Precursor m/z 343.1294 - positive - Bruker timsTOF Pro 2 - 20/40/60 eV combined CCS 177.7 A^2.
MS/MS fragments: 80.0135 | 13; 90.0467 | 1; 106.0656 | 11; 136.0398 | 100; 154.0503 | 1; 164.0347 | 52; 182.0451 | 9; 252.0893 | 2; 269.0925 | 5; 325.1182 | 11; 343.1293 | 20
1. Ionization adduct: [M+H]+
2. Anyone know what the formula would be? C18H18N2O5
3. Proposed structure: CC(Cc1ccc(NC(=O)c2ccc3c(n2)OCCO3)cc1)C(=O)O
